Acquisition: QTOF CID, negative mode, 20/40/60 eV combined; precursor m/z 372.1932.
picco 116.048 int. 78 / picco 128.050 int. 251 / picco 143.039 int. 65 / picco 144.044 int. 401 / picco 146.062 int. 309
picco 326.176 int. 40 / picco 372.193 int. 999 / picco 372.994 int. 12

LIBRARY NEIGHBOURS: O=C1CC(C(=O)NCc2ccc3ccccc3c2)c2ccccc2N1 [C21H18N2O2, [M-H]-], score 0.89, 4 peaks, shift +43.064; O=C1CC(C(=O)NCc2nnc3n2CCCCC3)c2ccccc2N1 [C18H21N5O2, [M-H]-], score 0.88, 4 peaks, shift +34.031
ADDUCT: [M-H]-
CANDIDATE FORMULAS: C20H27N3O4 (+0.9 ppm), C16H34F2NO2PS (-3.0 ppm), C15H28ClN7O2 (+3.2 ppm), C19H32ClNO4 (-4.0 ppm), C19H30F2NO2P (+6.0 ppm); 53 CHNOPSFCl formulas within 10 ppm
FORMULA: C20H27N3O4
NAME: N-[2-(morpholin-4-yl)-2-(oxolan-3-yl)ethyl]-2-(2-oxo-2,3-dihydro-1H-indol-3-yl)acetamide
SMILES: O=C(CC1C(=O)Nc2ccccc21)NCC(C1CCOC1)N1CCOCC1
